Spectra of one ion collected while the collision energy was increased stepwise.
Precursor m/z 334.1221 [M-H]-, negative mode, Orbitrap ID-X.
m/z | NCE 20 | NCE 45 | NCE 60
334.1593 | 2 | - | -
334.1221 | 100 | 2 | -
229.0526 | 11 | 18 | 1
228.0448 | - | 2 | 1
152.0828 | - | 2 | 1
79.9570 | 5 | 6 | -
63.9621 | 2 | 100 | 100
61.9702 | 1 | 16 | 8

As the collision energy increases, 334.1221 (C16H20N3O3S-) gives way to 63.9621 (O2S-) as the dominant ion.
formula: C16H21N3O3S
smiles: Cc1cccc(CS(=O)(=O)Nc2cnn(C3CCOCC3)c2)c1
